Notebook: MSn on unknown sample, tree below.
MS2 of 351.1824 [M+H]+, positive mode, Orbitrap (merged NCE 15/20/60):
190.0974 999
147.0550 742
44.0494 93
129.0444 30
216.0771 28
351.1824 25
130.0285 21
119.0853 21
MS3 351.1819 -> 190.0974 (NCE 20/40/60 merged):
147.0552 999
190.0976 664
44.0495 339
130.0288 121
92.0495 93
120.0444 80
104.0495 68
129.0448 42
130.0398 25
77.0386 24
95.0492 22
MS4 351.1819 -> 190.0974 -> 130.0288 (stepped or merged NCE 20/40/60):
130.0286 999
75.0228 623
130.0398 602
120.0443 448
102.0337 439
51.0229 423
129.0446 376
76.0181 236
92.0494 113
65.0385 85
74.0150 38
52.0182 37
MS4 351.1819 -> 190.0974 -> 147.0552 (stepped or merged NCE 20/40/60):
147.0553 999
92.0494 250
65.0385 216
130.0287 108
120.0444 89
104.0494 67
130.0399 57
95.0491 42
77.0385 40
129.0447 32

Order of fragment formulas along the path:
C20H23N4O2+ -(C10H11NO)-> C10H12N3O+ -(C2H8N2)-> C8H4NO+
C20H23N4O2+ -(C10H11NO)-> C10H12N3O+ -(C2H5N)-> C8H7N2O+
{"formula": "C20H22N4O2", "smiles": "C(CNC(=O)N(C)Cc1nc2ccccc2c(=O)[nH]1)c1cccc(C)c1"}
